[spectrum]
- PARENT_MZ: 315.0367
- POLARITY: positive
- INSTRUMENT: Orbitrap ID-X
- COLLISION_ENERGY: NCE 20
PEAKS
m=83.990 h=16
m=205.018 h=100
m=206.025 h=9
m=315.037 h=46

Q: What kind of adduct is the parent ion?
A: [M+H]+
Q: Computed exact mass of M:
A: 314.0296
Q: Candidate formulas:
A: C14H10N4OS2 (-0.6 ppm), C10H7FN4O7 (-1.4 ppm), C11H8F2N4O3S (+2.9 ppm), C11H11N2O7P (-3.1 ppm), C9H10F3N2O5P (+4.7 ppm); 46 CHNOPSFCl formulas within 5 ppm
Q: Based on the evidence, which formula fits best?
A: C14H10N4OS2
Q: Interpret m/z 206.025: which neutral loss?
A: C6H5S
Q: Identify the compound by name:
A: 6-(furan-2-yl)-3-(phenylsulfanylmethyl)-[1,2,4]triazolo[3,4-b][1,3,4]thiadiazole
Q: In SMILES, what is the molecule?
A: c1ccc(SCc2nnc3sc(-c4ccco4)nn23)cc1
